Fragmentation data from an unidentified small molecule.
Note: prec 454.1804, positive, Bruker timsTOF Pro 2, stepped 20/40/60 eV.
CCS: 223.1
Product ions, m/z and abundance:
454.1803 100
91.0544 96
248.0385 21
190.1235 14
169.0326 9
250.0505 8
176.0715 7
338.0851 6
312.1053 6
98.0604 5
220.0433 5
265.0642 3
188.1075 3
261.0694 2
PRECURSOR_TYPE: [M+H]+. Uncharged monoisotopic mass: 453.1722. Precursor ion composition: C24H28N3O4S+. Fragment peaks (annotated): 248.0385 C12H10NO3S+; 190.1235 C12H16NO+; 91.0544 C7H7+. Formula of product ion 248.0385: C12H10NO3S+. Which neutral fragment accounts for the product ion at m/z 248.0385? C12H18N2O. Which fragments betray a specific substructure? 91.0544 = benzyl/tropylium. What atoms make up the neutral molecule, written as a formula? C24H27N3O4S. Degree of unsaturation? 13. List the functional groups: amide, methoxy, tertiary amine, benzene ring, morpholine, thiazole. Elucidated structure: COc1ccc(-c2nc(C(=O)NCC3CN(Cc4ccccc4)CCO3)cs2)cc1OC.
